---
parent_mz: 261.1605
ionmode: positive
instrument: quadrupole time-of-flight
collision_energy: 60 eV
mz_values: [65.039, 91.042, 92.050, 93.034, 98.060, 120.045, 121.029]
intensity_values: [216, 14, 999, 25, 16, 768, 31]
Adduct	[M+H]+
Formula	C15H20N2O2
Smiles	C1CCN(C(=O)c2ccc(NC(=O)CCC)cc2)C1
